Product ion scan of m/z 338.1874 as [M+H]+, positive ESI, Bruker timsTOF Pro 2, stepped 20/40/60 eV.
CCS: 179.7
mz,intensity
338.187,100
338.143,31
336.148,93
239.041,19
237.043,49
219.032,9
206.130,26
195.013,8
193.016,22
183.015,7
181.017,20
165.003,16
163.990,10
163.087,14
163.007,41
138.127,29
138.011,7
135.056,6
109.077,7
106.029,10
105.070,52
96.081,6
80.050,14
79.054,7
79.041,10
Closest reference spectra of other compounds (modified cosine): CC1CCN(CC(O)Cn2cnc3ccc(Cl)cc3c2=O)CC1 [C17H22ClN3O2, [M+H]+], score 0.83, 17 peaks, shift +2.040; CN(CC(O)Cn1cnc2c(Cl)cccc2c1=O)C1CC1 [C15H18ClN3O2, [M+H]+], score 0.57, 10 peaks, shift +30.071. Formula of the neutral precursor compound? C20H23N3O2. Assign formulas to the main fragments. 206.130 C11H16N3O+, 163.087 C9H11N2O+, 109.077 C6H9N2+, 106.029 C6H4NO+, 105.070 C8H9+, 80.050 C5H6N+, 79.054 C6H7+, 79.041 C5H5N+. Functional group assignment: amide, benzene ring, pyridine. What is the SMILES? CC(C(=O)N1CCCN(C(=O)c2ccncc2)CC1)c1ccccc1.
